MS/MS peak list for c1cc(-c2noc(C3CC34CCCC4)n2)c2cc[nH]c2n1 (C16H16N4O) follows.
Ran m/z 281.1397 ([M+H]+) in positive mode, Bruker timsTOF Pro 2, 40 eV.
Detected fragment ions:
95.086: 0.03 C7H11+,
105.045: 0.04 C6H5N2+,
117.046: 0.03 C7H5N2+,
118.053: 0.06 C7H6N2+,
144.056: 0.28,
159.067: 0.09 C8H7N4+,
160.051: 1.00,
200.070: 0.05 C10H8N4O+,
281.140: 0.09 C16H17N4O+
Ion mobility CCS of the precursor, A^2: 174.3
